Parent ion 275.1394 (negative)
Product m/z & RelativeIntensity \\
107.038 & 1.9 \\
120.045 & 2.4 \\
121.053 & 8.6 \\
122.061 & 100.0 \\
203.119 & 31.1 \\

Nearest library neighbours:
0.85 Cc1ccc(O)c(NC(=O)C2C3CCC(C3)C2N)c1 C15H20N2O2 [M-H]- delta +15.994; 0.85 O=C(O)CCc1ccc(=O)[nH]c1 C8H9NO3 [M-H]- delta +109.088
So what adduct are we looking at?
[M-H]-
Elemental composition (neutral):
C15H20N2O3
Connectivity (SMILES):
Cc1ccc(O)c(NC(=O)C2(C3(O)CNC3)CCC2)c1
Instrument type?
Bruker timsTOF Pro 2
Which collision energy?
20/40/60 eV combined
Collision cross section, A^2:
166.2
